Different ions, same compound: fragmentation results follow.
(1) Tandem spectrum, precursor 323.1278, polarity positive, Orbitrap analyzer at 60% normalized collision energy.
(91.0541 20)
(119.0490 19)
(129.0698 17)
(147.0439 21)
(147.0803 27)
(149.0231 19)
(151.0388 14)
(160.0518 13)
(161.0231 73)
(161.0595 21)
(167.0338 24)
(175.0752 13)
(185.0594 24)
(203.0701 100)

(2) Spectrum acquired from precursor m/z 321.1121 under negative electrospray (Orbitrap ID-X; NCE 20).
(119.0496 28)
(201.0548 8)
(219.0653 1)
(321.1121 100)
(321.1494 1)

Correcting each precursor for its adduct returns 322.1205 from 323.1278 as [M+H]+; 322.1194 from 321.1121 as [M-H]-.
Formula	C20H18O4
Fragments	from the [M-H]- precursor, 201.0548 C12H9O3-; 119.0496 C8H7O-
Smiles	CC1(C)C=Cc2c(ccc(C(=O)C=Cc3ccc(O)cc3)c2O)O1
Name	Isobavachromene
Reported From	Dorstenia poinsettifolia, Dorstenia barteri and 9 more
